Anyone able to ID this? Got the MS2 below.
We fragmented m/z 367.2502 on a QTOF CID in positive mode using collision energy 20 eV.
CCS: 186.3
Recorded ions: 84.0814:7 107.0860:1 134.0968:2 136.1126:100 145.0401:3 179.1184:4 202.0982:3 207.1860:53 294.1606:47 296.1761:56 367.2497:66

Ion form [M+H]+; neutral M computed as 367.2502 - 1.0073 = 366.2429.
Note: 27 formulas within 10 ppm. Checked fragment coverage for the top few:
C19H31FN4O2 -0.5 ppm, 58%
C20H35N2O2P -1.9 ppm, 58%
C22H30N4O +2.6 ppm, 97%
C12H28F2N10O +3.7 ppm, 93%
C17H30F4N4 +6.2 ppm, 76%
Selected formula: C22H30N4O (error +2.6 ppm, RDBE 10).
The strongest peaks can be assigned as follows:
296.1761 C18H22N3O+, loss of C4H9N
294.1606 C18H20N3O+, loss of C4H11N
207.1860 C13H23N2+, loss of C9H8N2O
136.1126 C9H14N+, loss of C13H17N3O
84.0814 C5H10N+, loss of C17H21N3O; tetrahydropyridinium (piperidine type)
Portions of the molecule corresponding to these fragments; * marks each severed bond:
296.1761 *CC1CC12CCN(CCc1nc(-c3ccccc3)no1)CC2
294.1606 *CC1CC12CCN(CCc1nc(-c3ccccc3)no1)CC2
207.1860 *CN1CCC2(CC1)CC2CN(C)C1CC1
84.0814 *CN(C)C1CC1
Conclusion: N-methyl-N-({6-[2-(3-phenyl-1,2,4-oxadiazol-5-yl)ethyl]-6-azaspiro[2.5]octan-1-yl}methyl)cyclopropanamine, C22H30N4O, CN(CC1CC12CCN(CCc1nc(-c3ccccc3)no1)CC2)C1CC1.
